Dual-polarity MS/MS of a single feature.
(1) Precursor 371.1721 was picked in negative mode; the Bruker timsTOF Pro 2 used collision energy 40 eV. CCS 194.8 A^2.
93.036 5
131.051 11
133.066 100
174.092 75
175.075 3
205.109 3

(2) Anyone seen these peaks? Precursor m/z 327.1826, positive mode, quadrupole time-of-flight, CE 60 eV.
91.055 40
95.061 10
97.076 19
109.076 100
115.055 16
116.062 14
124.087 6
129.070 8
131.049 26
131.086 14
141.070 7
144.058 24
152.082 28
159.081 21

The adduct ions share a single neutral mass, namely 326.1739 from 371.1721 as [M+HCOO]-; 326.1753 from 327.1826 as [M+H]+.
Q: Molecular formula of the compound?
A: C18H22N4O2
Q: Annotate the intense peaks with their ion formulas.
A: from the [M+H]+ precursor, 159.081 C11H11O+; 152.082 C7H10N3O+; 131.049 C9H7O+; 109.076 C6H9N2+; 91.055 C7H7+
Q: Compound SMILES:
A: Cc1cc(CNC(=O)NC(C)c2oc3ccccc3c2C)n(C)n1
